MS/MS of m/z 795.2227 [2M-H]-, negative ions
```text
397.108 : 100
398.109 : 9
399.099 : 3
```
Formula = C20H19ClN4O3
Instrument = Bruker timsTOF Pro 2
Collision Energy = 40 eV
Ccs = 277.7
